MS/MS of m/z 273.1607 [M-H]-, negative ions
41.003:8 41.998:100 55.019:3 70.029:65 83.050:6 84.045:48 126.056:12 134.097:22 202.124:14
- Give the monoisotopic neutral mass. 274.1681
- Formula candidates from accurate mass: C16H22N2O2 (-0.6 ppm), C9H22N8S (-3.1 ppm), C11H22F4N2O (+4.2 ppm); 5 CHNOPSFCl formulas within 5 ppm
- Predicted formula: C16H22N2O2
- Major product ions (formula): 84.045 C4H6NO-, 70.029 C3H4NO-, 41.998 CNO-
- Any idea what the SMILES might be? CCc1cc(NC(=O)C2(C)CCC(=O)NC2)ccc1C
- Which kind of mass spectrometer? Orbitrap ID-X
- Collision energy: NCE 60
